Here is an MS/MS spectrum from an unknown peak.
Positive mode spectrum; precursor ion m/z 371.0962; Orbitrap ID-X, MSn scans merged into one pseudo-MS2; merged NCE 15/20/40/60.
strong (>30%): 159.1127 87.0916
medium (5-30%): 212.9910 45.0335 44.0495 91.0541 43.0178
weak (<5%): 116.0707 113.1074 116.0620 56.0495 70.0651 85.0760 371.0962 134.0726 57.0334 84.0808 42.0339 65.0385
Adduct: [M+H]+
Formula: C16H23BrN2O3
Smiles: CC(O)C(=O)N1CCN(C(C)(CO)c2ccc(Br)cc2)CC1
